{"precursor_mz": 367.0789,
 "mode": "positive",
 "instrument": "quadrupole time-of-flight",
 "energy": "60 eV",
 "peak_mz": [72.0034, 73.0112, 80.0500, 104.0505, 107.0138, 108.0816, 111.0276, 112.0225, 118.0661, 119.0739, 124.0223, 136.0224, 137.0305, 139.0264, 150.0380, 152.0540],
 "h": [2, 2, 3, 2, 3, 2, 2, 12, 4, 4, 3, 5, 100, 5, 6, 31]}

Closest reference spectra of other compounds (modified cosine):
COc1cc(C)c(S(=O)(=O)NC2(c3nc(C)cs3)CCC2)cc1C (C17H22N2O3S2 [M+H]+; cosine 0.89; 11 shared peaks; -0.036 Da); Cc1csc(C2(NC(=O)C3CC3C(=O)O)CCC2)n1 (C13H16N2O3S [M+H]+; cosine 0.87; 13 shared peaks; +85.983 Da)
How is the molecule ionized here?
[M+H]+
Molecular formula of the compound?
C16H18N2O4S2
Write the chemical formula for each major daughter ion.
152.0540 C8H10NS+, 137.0305 C7H7NS+, 112.0225 C5H6NS+
How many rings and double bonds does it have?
9
Can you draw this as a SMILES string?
C1CC(NS(=O)(=O)c2cccc3c2OCCO3)(c2nc(C)cs2)C1
Compound:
N-[1-(4-methyl-1,3-thiazol-2-yl)cyclobutyl]-2,3-dihydro-1,4-benzodioxine-5-sulfonamide
